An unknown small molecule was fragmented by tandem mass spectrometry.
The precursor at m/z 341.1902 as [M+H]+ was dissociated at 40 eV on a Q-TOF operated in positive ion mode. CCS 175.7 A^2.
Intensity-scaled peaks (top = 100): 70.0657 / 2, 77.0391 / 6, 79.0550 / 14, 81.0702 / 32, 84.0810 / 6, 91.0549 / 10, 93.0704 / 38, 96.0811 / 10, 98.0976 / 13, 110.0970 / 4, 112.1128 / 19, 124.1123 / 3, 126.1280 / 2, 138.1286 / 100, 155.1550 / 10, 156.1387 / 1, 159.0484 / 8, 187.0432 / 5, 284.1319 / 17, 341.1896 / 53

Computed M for [M+H]+: 341.1902 - 1.0073 = 340.1829
Taking C17H28N2O3S from the 40 candidates at 10 ppm (+2.5 ppm error, RDBE 5).
Given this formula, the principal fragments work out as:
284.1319 C14H22NO3S+, loss of C3H7N
138.1286 C9H16N+, loss of C8H13NO3S
112.1128 C7H14N+, loss of C10H15NO3S
98.0976 C6H12N+, loss of C11H17NO3S
93.0704 C7H9+, loss of C10H20N2O3S
81.0702 C6H9+, loss of C11H20N2O3S
79.0550 C6H7+, loss of C11H22N2O3S
These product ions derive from O=C(NCC1CCCCN1C1CC1)C1CC12CCS(=O)(=O)CC2, molecular formula C17H28N2O3S.
